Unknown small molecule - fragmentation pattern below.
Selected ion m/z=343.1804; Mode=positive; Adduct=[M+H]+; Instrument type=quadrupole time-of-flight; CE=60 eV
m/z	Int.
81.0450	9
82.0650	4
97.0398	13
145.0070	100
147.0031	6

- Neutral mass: 342.1726
- Ion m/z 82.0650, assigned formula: C5H8N+
- Loss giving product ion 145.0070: C11H22N2O
- Give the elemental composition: C15H26N4O3S
- How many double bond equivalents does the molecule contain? 5
- Which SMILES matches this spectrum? Cn1cc(S(=O)(=O)N2CCC(NC(=O)CC(C)(C)C)CC2)cn1
